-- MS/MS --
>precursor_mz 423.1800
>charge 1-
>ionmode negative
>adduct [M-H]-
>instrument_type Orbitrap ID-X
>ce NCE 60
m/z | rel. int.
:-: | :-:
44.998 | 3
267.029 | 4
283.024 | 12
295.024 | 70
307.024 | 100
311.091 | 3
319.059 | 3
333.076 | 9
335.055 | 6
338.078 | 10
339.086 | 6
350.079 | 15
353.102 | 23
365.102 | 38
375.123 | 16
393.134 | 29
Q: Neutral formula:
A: C25H28O6
Q: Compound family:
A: Organoheterocyclic compounds / Benzopyrans
Q: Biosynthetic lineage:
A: Shikimates and Phenylpropanoids; Xanthones; Plant xanthones
Q: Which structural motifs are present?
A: phenol; methoxy; benzene ring; prenyl
Q: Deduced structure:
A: COc1cc2oc3cc(O)c(CC=C(C)C)c(O)c3c(=O)c2c(CC=C(C)C)c1OC
Q: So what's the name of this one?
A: Cowaxanthone B
Q: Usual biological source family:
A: Clusiaceae
